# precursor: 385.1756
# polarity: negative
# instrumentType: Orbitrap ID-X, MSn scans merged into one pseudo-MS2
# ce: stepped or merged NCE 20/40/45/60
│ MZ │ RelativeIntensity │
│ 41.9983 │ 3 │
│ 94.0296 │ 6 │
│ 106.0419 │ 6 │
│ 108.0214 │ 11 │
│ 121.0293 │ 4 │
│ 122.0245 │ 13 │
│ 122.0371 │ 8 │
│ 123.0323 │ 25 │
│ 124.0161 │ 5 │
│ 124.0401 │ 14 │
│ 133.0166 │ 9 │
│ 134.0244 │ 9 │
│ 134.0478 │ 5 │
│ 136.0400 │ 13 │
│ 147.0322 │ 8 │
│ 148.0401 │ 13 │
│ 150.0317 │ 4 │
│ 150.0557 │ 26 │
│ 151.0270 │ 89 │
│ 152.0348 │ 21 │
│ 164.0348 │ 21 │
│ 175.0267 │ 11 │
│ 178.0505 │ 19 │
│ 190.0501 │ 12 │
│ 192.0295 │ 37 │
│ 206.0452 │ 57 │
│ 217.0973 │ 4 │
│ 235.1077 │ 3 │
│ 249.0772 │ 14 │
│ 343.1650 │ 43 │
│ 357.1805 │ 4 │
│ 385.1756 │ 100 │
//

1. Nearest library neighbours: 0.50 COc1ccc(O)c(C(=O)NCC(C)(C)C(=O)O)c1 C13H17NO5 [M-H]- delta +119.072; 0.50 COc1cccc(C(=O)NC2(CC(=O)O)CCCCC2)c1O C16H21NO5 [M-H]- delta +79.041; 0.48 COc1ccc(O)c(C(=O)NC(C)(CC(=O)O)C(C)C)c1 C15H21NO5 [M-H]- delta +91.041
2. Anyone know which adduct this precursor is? [M-H]-
3. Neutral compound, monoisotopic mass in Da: 386.1842
4. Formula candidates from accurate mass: C15H27N6O4P (-0.7 ppm), C21H26N2O5 (-3.4 ppm), C17H27F5N2S (+3.5 ppm), C15H24F2N8S (+4.2 ppm); 43 CHNOPSFCl formulas within 5 ppm
5. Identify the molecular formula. C21H26N2O5
6. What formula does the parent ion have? C21H25N2O5-
7. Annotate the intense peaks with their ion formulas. 343.1650 C19H23N2O4-, 206.0452 C10H8NO4-, 192.0295 C9H6NO4-, 151.0270 C7H5NO3-, 150.0557 C8H8NO2-
8. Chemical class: Benzoxazinones
9. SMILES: c1(OC)ccc(CC(C)(C)NCC(O)c2cc(O)cc3c2OCC(=O)N3)cc1
10. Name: Olodaterol
